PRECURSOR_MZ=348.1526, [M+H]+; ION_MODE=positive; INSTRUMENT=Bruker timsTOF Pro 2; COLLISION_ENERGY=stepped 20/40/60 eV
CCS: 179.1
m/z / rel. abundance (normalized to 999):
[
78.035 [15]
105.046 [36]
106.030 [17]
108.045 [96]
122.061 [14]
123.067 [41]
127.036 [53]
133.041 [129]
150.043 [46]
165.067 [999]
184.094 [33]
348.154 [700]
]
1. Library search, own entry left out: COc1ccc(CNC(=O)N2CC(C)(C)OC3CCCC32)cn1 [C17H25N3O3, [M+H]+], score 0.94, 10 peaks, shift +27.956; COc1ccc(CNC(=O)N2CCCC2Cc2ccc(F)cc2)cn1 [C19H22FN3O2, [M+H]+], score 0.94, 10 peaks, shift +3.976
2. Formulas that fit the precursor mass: C9H21F3N7O2P (+2.0 ppm), C18H19F2N3O2 (+2.3 ppm), C14H25ClF3NO3 (-6.3 ppm); 61 CHNOPSFCl formulas within 10 ppm
3. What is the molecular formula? C18H19F2N3O2
4. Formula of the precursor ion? C18H20F2N3O2+
5. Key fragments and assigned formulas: 184.094 C10H12F2N+, 165.067 C8H9N2O2+, 150.043 C7H6N2O2+, 127.036 C7H5F2+, 123.067 C7H9NO+
6. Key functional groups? methoxy, urea, benzene ring, pyridine, aryl fluoride
7. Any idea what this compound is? 1-cyclopropyl-1-[(2,4-difluorophenyl)methyl]-3-[(6-methoxypyridin-3-yl)methyl]urea
8. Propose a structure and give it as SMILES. COc1ccc(CNC(=O)N(Cc2ccc(F)cc2F)C2CC2)cn1
